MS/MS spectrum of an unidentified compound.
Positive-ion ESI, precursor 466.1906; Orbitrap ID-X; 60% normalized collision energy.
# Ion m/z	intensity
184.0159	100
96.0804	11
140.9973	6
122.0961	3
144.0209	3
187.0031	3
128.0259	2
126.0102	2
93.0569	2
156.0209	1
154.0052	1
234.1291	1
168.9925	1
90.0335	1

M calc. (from [M+H]+): 466.1906 - 1.0073 = 465.1833 Da
Accurate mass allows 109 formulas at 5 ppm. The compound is C23H29ClFN3O4 (+0.6 ppm, 10 rings plus double bonds).
Going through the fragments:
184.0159 C8H7ClNO2+, loss of C15H23FN2O2
122.0961 C8H12N+, loss of C15H18ClFN2O4
96.0804 C6H10N+, loss of C17H20ClFN2O4
Each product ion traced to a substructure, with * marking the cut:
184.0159 *C(=O)c1cc(Cl)c(N)cc1OC
Identification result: cisapride (C23H29ClFN3O4) with SMILES COc1cc(N)c(Cl)cc1C(=O)NC1CCN(CCCOc2ccc(F)cc2)CC1OC.
What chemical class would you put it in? Benzoic acids and derivatives
